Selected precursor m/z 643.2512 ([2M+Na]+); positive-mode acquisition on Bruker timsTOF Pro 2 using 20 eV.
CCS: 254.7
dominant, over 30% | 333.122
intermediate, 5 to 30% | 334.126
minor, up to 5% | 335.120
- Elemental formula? C18H18N2O3
